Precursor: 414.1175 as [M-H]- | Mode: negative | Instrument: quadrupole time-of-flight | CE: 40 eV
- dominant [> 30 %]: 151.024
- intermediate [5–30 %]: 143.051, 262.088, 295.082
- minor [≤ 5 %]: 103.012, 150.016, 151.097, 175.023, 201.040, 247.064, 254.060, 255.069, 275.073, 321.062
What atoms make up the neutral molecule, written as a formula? C20H16F3N5O2
Best-matching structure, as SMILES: CC1=C(C(=O)Nc2ccccc2)C(c2cccc(O)c2)n2nc(C(F)(F)F)nc2N1
